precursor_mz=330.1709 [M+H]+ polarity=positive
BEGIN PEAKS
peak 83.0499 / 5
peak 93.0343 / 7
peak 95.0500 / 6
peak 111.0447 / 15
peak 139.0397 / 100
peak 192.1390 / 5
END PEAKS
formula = C19H23NO4
name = rac-5-{[(3R,4R)-3-(hydroxymethyl)-4-phenylpiperidin-1-yl]methyl}-3-methylfuran-2-carboxylic acid
smiles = Cc1cc(CN2CCC(c3ccccc3)C(CO)C2)oc1C(=O)O
instrument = Bruker timsTOF Pro 2
collision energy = 40 eV
ccs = 178.0
